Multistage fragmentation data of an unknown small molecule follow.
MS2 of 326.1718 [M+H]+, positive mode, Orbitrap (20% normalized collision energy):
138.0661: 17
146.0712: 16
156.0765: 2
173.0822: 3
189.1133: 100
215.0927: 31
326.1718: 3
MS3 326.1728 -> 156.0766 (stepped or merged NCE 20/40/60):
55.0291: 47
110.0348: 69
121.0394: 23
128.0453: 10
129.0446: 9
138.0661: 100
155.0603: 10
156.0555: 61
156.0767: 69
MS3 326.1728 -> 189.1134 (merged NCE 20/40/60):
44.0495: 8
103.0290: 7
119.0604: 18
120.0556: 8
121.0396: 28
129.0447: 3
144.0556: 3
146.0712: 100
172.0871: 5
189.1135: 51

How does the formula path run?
C16H20N7O+ -(C6H7N3O)-> C10H13N4+
FORMULA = C16H19N7O
NAME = 4-(5-cyanopyridin-2-yl)-N-(1-ethyl-1H-pyrazol-4-yl)piperazine-1-carboxamide
SMILES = CCn1cc(NC(=O)N2CCN(c3ccc(C#N)cn3)CC2)cn1
